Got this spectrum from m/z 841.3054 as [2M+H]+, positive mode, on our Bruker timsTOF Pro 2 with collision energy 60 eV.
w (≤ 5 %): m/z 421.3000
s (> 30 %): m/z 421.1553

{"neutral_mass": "420.1484", "formula": "C21H26Cl2N4O"}
